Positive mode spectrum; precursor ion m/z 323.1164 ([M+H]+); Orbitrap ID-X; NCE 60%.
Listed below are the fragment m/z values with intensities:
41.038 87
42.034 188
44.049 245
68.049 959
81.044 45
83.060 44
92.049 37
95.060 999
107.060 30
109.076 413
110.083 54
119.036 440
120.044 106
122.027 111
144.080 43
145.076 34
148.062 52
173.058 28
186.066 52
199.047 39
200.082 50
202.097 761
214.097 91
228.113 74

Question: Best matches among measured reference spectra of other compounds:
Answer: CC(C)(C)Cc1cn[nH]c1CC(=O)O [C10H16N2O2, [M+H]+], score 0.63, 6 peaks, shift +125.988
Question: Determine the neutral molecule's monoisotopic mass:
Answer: 322.1100
Question: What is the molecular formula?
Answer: C14H18N4O3S
Question: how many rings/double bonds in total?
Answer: 8
Question: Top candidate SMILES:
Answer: CS(=O)(=O)NCCn1nc(C2CC2)n(-c2ccccc2)c1=O
